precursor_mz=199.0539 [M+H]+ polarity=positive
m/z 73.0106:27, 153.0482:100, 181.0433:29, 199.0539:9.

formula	C8H10N2O2S
fragments	181.0433 C8H9N2OS+, 153.0482 C7H9N2S+
groups	carboxylic acid
smiles	Cc1nsc(NC2CC2)c1C(=O)O
instrument	Orbitrap ID-X
collision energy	NCE 30
